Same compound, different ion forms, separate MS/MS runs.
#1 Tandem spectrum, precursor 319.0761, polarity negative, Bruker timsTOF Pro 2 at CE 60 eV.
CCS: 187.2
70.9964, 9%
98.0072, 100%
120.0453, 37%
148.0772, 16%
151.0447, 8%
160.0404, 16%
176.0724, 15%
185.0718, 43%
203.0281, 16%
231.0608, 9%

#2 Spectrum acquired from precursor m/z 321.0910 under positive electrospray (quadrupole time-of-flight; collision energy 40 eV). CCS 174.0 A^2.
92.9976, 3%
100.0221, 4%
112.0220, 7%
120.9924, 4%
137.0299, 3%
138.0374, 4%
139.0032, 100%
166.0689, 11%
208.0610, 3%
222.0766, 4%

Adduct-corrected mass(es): 320.0834 from 319.0761 as [M-H]-, 320.0837 from 321.0910 as [M+H]+.
FORMULA	C15H16N2O4S
FRAGMENTS	from the [M-H]- precursor, 203.0281 C10H7N2OS-, 160.0404 C9H6NO2-, 148.0772 C9H10NO-, 120.0453 C7H6NO-, 98.0072 C4H4NS-
SMILES	Cc1csc(C2CCCCN2C(=O)c2cc(C(=O)O)co2)n1
NAME	5-[2-(4-methyl-1,3-thiazol-2-yl)piperidine-1-carbonyl]furan-3-carboxylic acid
